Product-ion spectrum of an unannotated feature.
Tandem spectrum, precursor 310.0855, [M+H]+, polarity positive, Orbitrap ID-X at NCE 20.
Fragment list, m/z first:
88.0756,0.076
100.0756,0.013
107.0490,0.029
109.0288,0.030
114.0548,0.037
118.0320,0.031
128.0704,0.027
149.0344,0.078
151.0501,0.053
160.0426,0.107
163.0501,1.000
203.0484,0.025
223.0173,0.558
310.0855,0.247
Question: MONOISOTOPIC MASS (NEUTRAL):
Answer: 309.0783
Question: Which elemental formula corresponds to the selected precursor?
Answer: C13H16N3O4S+
Question: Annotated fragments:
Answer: 223.0173 C9H7N2O3S+; 160.0426 C6H10NO2S+; 151.0501 C7H7N2O2+; 149.0344 C7H5N2O2+; 118.0320 C4H8NOS+; 114.0548 C5H8NO2+; 109.0288 C6H5O2+; 88.0756 C4H10NO+
Question: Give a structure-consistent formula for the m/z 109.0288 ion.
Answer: C6H5O2+
Question: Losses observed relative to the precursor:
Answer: C4H9NO (morpholine) to 223.0173
Question: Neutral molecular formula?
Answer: C13H15N3O4S
Question: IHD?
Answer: 8
Question: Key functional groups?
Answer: amide, thioether, morpholine, furan
Question: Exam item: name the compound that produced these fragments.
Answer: 2-{[5-(2-methylfuran-3-yl)-1,3,4-oxadiazol-2-yl]sulfanyl}-1-(morpholin-4-yl)ethanone
Question: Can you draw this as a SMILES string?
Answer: Cc1occc1-c1nnc(SCC(=O)N2CCOCC2)o1
